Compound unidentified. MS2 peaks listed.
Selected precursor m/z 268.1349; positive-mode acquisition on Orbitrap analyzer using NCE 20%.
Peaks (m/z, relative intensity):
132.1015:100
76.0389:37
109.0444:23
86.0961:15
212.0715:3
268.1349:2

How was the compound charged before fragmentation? [M+H]+. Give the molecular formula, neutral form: C14H18FNO3. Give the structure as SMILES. CCC(C)N(CC(=O)O)C(=O)Cc1ccccc1F.
